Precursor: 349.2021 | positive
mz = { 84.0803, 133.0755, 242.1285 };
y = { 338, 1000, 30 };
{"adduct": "[M+H]+", "formula": "C21H24N4O", "precursor_ion": "C21H25N4O+", "diagnostic_ions": "84.0803 = tetrahydropyridinium (piperidine type)", "smiles": "Cn1c(C2CCCCN2C(=O)NCc2ccccc2)nc2ccccc21", "instrument": "Orbitrap ID-X", "collision_energy": "60% (normalized)"}
